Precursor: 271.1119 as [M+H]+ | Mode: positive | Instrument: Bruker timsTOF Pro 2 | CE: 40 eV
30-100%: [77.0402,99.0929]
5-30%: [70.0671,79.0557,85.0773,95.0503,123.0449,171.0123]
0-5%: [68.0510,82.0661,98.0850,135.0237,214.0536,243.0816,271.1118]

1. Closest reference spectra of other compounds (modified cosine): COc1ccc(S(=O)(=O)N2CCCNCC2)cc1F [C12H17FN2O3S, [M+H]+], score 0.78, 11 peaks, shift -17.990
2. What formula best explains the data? C12H18N2O3S
3. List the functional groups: methoxy, secondary amine, sulfonamide, benzene ring
4. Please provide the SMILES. COc1ccccc1S(=O)(=O)N1CCCNCC1
